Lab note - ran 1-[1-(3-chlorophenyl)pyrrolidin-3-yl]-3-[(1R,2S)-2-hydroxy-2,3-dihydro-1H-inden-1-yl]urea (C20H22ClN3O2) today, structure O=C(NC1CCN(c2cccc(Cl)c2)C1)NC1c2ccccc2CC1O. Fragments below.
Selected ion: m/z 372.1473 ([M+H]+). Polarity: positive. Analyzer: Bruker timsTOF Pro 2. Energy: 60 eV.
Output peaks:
less abundant (5 to 30%) | 103.0557 [C8H7+], 111.0006 [C6H4Cl+], 115.0553 [C9H7+], 178.0429 [C10H9ClN+]
abundant (over 30%) | 105.0710 [C8H9+], 133.0661 [C9H9O+], 138.0113 [C7H5ClN+], 180.0585 [C10H11ClN+]
Ion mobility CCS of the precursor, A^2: 193.0
